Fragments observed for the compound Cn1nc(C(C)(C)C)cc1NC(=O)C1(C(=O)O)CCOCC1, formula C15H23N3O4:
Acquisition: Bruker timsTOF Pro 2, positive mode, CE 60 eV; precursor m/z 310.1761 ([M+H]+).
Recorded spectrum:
81.0456 = 11
83.0498 = 3
83.0607 = 4
96.0564 = 11
98.0716 = 27
99.0440 = 2
123.0927 = 4
124.0509 = 100
124.0875 = 3
136.0497 = 2
137.0591 = 4
138.1043 = 4
139.1103 = 7
150.0665 = 27
154.1349 = 4
164.0821 = 37
165.0891 = 23
180.1134 = 38
192.1136 = 10
206.1307 = 2
CCS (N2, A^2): 180.7
